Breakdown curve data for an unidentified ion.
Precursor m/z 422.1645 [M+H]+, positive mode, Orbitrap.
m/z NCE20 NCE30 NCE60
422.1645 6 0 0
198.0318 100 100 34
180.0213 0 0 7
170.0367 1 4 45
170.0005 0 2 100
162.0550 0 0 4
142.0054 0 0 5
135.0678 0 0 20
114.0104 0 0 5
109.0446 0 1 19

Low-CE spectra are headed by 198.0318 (C9H9ClNO2+); high-CE spectra are headed by 170.0005 (C7H5ClNO2+).
Assigned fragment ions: 198.0318 C9H9ClNO2+; 170.0367 C8H9ClNO+; 170.0005 C7H5ClNO2+; 109.0446 C7H6F+. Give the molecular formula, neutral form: C21H25ClFN3O3. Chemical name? Mosapride. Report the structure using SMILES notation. CCOc1cc(N)c(Cl)cc1C(=O)NCC1CN(Cc2ccc(F)cc2)CCO1.
